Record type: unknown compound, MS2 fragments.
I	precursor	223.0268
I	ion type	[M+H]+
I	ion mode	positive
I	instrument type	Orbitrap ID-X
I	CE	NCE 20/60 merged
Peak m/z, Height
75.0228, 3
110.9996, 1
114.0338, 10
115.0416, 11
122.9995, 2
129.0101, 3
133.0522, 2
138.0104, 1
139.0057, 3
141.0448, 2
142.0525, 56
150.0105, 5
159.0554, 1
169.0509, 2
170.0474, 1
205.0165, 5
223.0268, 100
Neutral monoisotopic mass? 222.0196
What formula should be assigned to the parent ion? C10H8ClN2O2+
Which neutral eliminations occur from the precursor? H2O (water) to 205.0165
Proposed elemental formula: C10H7ClN2O2
Compound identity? 1-(2-chlorophenyl)-1H-pyrazole-3-carboxylic acid
Tentative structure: O=C(O)c1ccn(-c2ccccc2Cl)n1
